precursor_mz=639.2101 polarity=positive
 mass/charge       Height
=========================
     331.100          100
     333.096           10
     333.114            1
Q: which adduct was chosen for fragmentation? [2M+Na]+. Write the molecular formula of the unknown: C14H17FN4OS. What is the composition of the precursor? C28H34F2N8NaO2S2+. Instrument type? Bruker timsTOF Pro 2. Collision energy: 40 eV. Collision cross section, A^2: 243.2.
